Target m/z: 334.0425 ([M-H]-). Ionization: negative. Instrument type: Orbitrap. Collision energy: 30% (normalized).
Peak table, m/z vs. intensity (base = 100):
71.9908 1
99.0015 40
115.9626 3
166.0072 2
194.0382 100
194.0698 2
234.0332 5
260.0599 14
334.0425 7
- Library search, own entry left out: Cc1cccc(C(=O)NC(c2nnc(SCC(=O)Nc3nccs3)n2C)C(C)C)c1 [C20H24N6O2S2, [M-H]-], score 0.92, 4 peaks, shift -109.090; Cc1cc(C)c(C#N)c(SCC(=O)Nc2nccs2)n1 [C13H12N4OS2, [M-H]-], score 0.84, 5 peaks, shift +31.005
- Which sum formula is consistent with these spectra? C13H13N5O2S2
- Determine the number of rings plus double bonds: 10
- Identify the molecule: 2-{[4-ethyl-5-(furan-2-yl)-4H-1,2,4-triazol-3-yl]sulfanyl}-N-(1,3-thiazol-2-yl)acetamide
- Give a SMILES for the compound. CCn1c(SCC(=O)Nc2nccs2)nnc1-c1ccco1
